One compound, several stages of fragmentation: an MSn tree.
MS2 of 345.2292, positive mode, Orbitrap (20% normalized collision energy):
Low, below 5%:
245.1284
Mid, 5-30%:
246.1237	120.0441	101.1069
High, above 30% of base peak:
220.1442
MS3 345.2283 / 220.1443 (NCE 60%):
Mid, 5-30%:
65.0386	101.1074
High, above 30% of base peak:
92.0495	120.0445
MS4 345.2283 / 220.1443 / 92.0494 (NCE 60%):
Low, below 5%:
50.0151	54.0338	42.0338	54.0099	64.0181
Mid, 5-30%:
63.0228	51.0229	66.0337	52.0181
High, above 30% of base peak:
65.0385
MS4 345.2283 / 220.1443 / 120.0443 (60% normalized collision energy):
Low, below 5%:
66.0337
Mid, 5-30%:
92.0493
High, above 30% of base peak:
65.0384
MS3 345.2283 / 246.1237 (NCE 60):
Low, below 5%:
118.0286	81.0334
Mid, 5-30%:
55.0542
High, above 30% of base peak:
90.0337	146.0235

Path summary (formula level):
C19H29N4O2+, minus C7H11NO gives C12H18N3O+, minus C6H12N2O gives C6H6N+
C19H29N4O2+, minus C7H11NO gives C12H18N3O+, minus C5H12N2 gives C7H6NO+
C19H29N4O2+, minus C6H13N gives C13H16N3O2+
- State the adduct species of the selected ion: [M+H]+
- What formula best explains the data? C19H28N4O2
- Candidate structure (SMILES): CN1CCN(C(=O)c2ccccc2NC(=O)NC2CCCCC2)CC1
